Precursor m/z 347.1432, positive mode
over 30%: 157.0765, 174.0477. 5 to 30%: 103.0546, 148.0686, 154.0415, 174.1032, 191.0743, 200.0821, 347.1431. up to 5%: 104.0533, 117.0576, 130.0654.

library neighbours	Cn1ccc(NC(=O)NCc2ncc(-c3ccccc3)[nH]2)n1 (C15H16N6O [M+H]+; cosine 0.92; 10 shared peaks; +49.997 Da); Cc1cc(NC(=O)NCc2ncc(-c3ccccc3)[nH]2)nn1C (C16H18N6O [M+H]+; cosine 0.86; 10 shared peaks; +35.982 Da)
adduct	[M+H]+
neutral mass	346.1354
candidate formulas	C16H16F2N6O (+1.6 ppm), C13H29Cl2N2O2P (+4.5 ppm), C14H26F3O2PS (+4.6 ppm), C12H25Cl2FN4O2 (+6.0 ppm), C16H21F3N2OS (+9.4 ppm); 78 CHNOPSFCl formulas within 10 ppm
formula	C16H16F2N6O
fragments	174.0477 C6H6F2N3O+, 157.0765 C10H9N2+, 154.0415 C6H5FN3O+
rdbe	11
smiles	O=C(NCc1ncc(-c2ccccc2)[nH]1)Nc1ccn(CC(F)F)n1
instrument	Bruker timsTOF Pro 2
collision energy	stepped 20/40/60 eV
ccs	185.8
